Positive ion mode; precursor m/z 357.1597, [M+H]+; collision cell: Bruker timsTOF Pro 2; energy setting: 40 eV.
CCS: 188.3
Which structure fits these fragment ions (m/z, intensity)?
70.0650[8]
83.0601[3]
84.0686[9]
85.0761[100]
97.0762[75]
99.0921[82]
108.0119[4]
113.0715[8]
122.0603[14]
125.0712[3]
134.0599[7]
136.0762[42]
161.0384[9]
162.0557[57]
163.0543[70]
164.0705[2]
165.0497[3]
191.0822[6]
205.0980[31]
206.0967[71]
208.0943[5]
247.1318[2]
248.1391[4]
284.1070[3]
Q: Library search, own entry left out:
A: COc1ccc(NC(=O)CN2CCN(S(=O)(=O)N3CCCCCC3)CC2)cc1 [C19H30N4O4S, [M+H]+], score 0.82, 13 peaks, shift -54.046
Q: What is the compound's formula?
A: C15H24N4O4S
Q: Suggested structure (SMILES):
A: COc1ccc(NC(=O)CN2CCN(S(=O)(=O)N(C)C)CC2)cc1
